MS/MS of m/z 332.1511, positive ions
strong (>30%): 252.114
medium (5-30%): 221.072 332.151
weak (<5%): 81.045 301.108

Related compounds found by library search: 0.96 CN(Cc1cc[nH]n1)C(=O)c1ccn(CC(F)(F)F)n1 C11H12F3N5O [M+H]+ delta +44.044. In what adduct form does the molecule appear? [M+H]+. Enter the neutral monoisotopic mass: 331.1433. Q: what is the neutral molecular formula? C19H17N5O. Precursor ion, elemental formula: C19H18N5O+. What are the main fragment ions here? 252.114 C15H14N3O+; 221.072 C14H9N2O+. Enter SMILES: CN(Cc1c[nH]cn1)C(=O)c1cc(-c2ccc3ccccc3c2)[nH]n1. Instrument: Bruker timsTOF Pro 2. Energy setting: 20 eV. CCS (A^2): 190.6.
